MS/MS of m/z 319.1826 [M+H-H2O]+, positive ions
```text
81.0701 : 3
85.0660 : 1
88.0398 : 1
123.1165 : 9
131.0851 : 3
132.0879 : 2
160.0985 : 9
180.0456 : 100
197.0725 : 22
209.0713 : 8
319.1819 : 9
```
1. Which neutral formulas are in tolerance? C18H25FN2O3 (+2.9 ppm), C10H24N8O5 (-3.2 ppm), C18H28ClF3 (+8.1 ppm), C15H26F6O (-8.6 ppm); 33 CHNOPSFCl formulas within 10 ppm
2. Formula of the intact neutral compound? C18H25FN2O3
3. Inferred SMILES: CC(=O)Nc1ccc(F)c(C(=O)NCC(C)(O)C2CCCCC2)c1
4. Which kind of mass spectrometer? Bruker timsTOF Pro 2
5. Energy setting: 20 eV
6. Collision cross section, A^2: 184.1
